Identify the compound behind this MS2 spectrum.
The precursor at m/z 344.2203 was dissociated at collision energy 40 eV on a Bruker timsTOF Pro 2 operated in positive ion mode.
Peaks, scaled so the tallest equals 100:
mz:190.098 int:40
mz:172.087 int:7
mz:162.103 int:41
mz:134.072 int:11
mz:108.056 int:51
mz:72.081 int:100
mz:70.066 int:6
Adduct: [M+H]+
Formula: C17H25N7O
Smiles: CN(C)CCn1ccc(NC(=O)C2CCN(c3cnccn3)CC2)n1
Name: N-{1-[2-(dimethylamino)ethyl]-1H-pyrazol-3-yl}-1-(pyrazin-2-yl)piperidine-4-carboxamide
